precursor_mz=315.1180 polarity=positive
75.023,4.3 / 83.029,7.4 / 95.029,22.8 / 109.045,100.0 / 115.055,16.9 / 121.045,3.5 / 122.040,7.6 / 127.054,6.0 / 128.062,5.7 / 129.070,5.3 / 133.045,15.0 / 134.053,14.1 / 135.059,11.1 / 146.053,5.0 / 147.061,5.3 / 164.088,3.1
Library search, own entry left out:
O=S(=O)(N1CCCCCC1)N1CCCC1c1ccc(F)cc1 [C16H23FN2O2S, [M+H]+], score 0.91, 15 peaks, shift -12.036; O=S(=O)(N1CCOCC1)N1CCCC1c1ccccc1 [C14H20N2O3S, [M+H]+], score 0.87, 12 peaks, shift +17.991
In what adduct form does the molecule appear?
[M+H]+
Neutral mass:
314.1100
What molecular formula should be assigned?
C14H19FN2O3S
Inferred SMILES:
O=S(=O)(N1CCOCC1)N1CCCC1c1ccc(F)cc1
Instrument:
Bruker timsTOF Pro 2
CE:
60 eV
CCS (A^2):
159.1
